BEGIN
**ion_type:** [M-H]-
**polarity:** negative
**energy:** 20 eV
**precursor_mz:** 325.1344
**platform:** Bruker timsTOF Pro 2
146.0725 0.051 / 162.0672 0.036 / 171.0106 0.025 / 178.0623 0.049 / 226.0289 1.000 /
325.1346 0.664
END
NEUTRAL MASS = 326.1413
FORMULA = C14H22N4O3S
FRAGMENTS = 226.0289 C8H8N3O3S-
SMILES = CC(C(=O)N1CCCCCC1)S(=O)(=O)c1n[nH]c(C2CC2)n1
